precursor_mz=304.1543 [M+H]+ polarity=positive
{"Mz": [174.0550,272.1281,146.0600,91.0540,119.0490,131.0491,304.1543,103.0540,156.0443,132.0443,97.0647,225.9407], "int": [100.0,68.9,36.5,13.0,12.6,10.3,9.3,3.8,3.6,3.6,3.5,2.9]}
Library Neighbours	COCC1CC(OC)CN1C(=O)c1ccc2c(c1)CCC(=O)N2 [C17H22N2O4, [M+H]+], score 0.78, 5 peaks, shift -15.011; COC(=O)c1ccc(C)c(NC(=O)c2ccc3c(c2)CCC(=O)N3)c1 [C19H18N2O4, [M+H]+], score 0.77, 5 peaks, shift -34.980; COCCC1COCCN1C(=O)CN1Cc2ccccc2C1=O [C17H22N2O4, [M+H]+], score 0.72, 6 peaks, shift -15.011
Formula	C17H21NO4
Groups	amide, methoxy, benzene ring, furan
Smiles	COCc1c(C(=O)NC2(C)CCOCC2)oc2ccccc12
Name	3-(methoxymethyl)-N-(4-methyloxan-4-yl)-1-benzofuran-2-carboxamide
Instrument	Orbitrap ID-X
Collision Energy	NCE 15/20/60 merged
